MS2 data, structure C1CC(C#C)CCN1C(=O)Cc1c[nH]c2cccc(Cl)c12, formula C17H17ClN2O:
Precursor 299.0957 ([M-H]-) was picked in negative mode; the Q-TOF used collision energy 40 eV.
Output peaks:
144.045	3
150.011	2	C8H5ClN-
162.013	16	C9H5ClN-
163.019	34
167.016	4
169.040	41	C10H5N2O-
183.054	6
184.062	2
191.013	7	C10H6ClNO-
196.063	21	C12H8N2O-
221.082	3
271.101	4	C16H16ClN2-
299.095	100	C17H16ClN2O-
